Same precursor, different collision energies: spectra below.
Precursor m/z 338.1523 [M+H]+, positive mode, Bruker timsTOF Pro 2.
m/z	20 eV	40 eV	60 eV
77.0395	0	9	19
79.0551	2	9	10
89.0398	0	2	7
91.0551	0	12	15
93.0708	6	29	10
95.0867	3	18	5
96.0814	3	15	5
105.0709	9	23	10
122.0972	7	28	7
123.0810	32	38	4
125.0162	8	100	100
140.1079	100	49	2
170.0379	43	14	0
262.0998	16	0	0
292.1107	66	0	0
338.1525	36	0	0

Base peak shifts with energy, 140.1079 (C8H14NO+) first, then 125.0162 (C7H6Cl+) at the top of the ramp.
Formula: C18H24ClNO3
Smiles: CCOC1CC(NC(=O)Cc2ccccc2Cl)C12CCOCC2
